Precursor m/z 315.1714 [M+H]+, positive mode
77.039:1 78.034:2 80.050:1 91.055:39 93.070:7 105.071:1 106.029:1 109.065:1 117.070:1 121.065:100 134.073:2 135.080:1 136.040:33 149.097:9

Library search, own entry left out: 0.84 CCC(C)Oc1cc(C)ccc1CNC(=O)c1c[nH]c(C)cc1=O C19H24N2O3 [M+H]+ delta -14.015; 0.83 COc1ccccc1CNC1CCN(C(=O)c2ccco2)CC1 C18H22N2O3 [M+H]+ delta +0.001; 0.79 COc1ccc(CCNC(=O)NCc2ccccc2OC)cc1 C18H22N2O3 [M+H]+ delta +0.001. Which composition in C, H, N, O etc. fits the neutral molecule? C18H22N2O3. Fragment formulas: 136.040 C7H6NO2+, 121.065 C8H9O+, 91.055 C7H7+. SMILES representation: COc1ccccc1CC(C)N(C)C(=O)c1cccnc1OC. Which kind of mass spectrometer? Bruker timsTOF Pro 2. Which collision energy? 40 eV. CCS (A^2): 165.9.
